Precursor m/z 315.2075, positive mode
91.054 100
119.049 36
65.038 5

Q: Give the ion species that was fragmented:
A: [M+H]+
Q: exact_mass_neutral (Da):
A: 314.1994
Q: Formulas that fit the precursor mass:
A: C16H27FN2O3 (-1.1 ppm), C10H28FN6O2P (+2.2 ppm), C19H26N2O2 (+2.5 ppm), C13H28F2N2O4 (-4.7 ppm), C16H27F5 (-9.8 ppm); 18 CHNOPSFCl formulas within 10 ppm
Q: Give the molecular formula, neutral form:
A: C19H26N2O2
Q: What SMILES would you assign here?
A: Cc1cccc(C(=O)N2CCCN(C(=O)CCC3CC3)CC2)c1
Q: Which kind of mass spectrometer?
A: Bruker timsTOF Pro 2
Q: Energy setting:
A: 60 eV
Q: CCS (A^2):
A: 174.7
